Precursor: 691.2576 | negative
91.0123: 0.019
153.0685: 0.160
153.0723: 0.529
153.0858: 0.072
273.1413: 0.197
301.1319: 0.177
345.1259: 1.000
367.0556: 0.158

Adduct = [2M-H]-
Formula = C21H18N2O3
Smiles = CN(Cc1ccccc1-c1ccccc1)C(=O)c1ccc(C(=O)O)cn1
Instrument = Bruker timsTOF Pro 2
Collision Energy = stepped 20/40/60 eV
Ccs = 250.5
